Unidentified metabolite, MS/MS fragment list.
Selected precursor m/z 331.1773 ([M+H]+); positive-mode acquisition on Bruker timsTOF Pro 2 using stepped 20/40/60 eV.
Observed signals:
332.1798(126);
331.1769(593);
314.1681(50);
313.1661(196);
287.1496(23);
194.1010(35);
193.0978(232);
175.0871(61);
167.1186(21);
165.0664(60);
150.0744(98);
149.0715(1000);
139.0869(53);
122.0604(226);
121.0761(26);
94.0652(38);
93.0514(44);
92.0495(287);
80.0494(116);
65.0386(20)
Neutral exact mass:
330.1692
Formula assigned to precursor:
C17H23N4O3+
Note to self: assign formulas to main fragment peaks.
313.1661 C17H21N4O2+; 193.0978 C10H13N2O2+; 175.0871 C10H11N2O+; 165.0664 C8H9N2O2+; 149.0715 C8H9N2O+; 122.0604 C7H8NO+; 92.0495 C6H6N+; 80.0494 C5H6N+
The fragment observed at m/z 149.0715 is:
C8H9N2O+
Loss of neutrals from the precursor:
H2O (water) to 313.1661
Elemental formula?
C17H22N4O3
Calculate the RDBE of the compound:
9
Which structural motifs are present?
amide; methoxy; pyridine; pyrazole
Propose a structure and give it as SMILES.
O(C)c1cccnc1CNC(=O)c1c2c(nn1C)C(C)OC(C)C2
